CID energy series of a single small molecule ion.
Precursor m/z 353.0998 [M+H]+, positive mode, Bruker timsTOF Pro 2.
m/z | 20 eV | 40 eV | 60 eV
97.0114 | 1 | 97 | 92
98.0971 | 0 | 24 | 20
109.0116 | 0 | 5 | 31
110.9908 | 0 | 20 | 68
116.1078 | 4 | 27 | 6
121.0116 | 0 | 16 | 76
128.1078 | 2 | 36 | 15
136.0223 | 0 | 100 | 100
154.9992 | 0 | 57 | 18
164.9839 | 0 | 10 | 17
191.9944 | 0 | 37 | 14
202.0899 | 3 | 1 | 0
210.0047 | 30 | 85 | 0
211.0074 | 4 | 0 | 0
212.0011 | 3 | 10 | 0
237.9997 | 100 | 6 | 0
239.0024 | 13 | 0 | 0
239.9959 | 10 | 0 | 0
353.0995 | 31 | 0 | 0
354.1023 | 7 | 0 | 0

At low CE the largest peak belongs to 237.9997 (C10H8NO2S2+); by high CE, 136.0223 (C7H6NS+) is largest.
fragments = 237.9997 C10H8NO2S2+; 210.0047 C9H8NOS2+; 191.9944 C9H6NS2+; 136.0223 C7H6NS+; 128.1078 C7H14NO+; 116.1078 C6H14NO+; 110.9908 C5H3OS+; 98.0971 C6H12N+
formula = C16H20N2O3S2
smiles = CC1CN(C(=O)CSCc2cc(-c3cccs3)on2)CC(C)O1
name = 1-(2,6-dimethylmorpholin-4-yl)-2-({[5-(thiophen-2-yl)-1,2-oxazol-3-yl]methyl}sulfanyl)ethan-1-one
